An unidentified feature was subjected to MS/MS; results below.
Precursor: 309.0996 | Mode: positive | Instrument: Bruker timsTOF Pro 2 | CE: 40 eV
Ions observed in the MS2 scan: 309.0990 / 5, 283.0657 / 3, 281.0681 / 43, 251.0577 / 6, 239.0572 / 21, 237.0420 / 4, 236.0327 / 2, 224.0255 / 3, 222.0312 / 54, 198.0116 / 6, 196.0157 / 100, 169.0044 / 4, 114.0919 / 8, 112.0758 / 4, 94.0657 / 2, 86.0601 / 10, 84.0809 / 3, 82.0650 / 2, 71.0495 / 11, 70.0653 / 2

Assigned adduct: [M+H]+. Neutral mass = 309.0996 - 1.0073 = 308.0923 Da.
Elemental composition C11H15F3N4OS (+1.5 ppm, RDBE 5), picked from 55 formulas within 10 ppm.
Annotated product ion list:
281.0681 C9H12F3N4OS+, loss of ethylene (C2H4)
251.0577 C8H10F3N4S+, loss of C3H6O
239.0572 C7H10F3N4S+, loss of C4H6O
237.0420 C7H8F3N4S+, loss of C4H8O
222.0312 C7H7F3N3S+, loss of C4H9NO
196.0157 C5H5F3N3S+, loss of C6H11NO
114.0919 C6H12NO+, loss of C5H4F3N3S
86.0601 C4H8NO+, loss of C7H8F3N3S
71.0495 C4H7O+, loss of C7H9F3N4S
Result: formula C11H15F3N4OS, SMILES FC(F)(F)c1nnc(N2CCN(C3CCOC3)CC2)s1
Other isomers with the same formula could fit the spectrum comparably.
